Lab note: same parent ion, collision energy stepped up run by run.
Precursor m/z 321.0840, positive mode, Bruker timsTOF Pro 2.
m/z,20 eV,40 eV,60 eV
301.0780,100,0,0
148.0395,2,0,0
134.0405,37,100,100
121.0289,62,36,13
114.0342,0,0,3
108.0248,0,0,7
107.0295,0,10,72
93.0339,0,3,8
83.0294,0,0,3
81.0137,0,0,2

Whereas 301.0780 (C16H11F2N2O2+) is the most intense fragment under gentle conditions, 134.0405 (C8H5FN+) prevails under harsh ones.
{"adduct": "[M+H]+", "fragments": "301.0780 C16H11F2N2O2+, 134.0405 C8H5FN+, 121.0289 C7H5O2+, 107.0295 C7H4F+", "formula": "C16H11F3N2O2", "smiles": "N#Cc1ccc(CNC(=O)c2ccccc2OC(F)F)c(F)c1", "name": "N-[(4-cyano-2-fluorophenyl)methyl]-2-(difluoromethoxy)benzamide"}
